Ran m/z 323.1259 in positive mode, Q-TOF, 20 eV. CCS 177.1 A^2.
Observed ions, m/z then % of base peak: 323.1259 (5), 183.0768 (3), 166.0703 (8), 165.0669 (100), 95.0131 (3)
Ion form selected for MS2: [M+H]+. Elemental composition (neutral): C16H14N6O2. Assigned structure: CCCn1nc(-c2nc(-c3n[nH]c4ccccc34)no2)ccc1=O.
